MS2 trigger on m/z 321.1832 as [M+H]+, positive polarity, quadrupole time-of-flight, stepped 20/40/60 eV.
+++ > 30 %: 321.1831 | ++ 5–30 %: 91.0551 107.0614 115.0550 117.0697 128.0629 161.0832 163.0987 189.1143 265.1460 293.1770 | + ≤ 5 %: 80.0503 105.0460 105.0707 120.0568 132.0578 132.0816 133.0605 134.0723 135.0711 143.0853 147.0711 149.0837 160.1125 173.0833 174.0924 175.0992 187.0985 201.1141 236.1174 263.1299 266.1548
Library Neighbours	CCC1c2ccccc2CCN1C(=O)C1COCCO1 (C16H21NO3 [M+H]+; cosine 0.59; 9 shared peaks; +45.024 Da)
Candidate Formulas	C18H20N6 (+3.1 ppm), C17H30ClFS (+5.8 ppm), C15H24N6S (-7.5 ppm); 27 CHNOPSFCl formulas within 10 ppm
Formula	C18H20N6
Smiles	c1ccc(C2CCCN(c3ncnc4c3nnn4C3CC3)C2)cc1
